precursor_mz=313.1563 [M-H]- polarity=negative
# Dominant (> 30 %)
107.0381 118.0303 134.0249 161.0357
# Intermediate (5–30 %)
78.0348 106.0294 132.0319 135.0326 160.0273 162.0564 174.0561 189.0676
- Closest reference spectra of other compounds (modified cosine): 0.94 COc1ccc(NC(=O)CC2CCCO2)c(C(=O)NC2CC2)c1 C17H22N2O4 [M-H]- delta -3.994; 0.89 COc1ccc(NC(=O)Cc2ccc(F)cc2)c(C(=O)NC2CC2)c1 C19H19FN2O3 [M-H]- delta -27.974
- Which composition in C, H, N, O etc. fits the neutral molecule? C18H22N2O3
- Can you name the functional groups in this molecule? amide; methoxy; benzene ring
- 2D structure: c1cc(OC)cc(C(=O)NC2CC2)c1NC(=O)CC1C=CCC1
- Name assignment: 2-[2-(cyclopent-2-en-1-yl)acetamido]-N-cyclopropyl-5-methoxybenzamide
- Which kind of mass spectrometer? Bruker timsTOF Pro 2
- CE: 60 eV
- CCS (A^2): 181.3
